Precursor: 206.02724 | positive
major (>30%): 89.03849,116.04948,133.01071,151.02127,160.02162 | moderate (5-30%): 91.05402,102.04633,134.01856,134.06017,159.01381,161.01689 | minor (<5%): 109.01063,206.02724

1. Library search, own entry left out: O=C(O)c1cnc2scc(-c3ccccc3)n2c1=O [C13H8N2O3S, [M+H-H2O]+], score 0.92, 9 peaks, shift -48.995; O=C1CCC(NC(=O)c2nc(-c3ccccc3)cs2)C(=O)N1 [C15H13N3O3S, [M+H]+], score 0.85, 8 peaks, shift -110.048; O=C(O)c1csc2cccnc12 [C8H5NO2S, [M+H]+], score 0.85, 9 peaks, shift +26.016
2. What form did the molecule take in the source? [M+H]+
3. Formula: C10H7NO2S
4. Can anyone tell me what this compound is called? 4-PHENYLTHIAZOLE-2-CARBOXYLIC ACID
5. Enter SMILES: O=C(O)c1nc(-c2ccccc2)cs1
6. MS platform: Orbitrap ID-X
7. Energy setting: NCE 60%
